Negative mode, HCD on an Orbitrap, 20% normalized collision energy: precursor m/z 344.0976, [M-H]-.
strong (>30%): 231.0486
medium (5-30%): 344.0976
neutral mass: 345.1035
formula: C18H19NO4S
precursor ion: C18H18NO4S-
smiles: C1(C(=O)O)CCCN1S(=O)(=O)c1ccc(-c2ccc(C)cc2)cc1
